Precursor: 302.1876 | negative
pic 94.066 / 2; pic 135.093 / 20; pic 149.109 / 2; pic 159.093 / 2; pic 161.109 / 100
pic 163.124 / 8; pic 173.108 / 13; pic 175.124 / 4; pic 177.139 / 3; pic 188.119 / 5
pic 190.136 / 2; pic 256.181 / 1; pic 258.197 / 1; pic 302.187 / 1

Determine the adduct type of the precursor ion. [M-H]-
Elemental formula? C17H25N3O2
Ion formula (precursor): C17H24N3O2-
What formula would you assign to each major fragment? 188.119 C11H14N3-; 173.108 C11H13N2-; 163.124 C10H15N2-; 161.109 C10H13N2-; 135.093 C8H11N2-
Which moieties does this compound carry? carboxylic acid; tertiary amine; pyrimidine
Structure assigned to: 2-[1-({2-tert-butyl-5H,6H,7H,8H-pyrido[4,3-d]pyrimidin-6-yl}methyl)cyclopropyl]acetic acid
Top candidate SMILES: CC(C)(C)c1ncc2c(n1)CCN(CC1(CC(=O)O)CC1)C2
MS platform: Bruker timsTOF Pro 2
Energy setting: 40 eV
CCS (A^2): 189.0
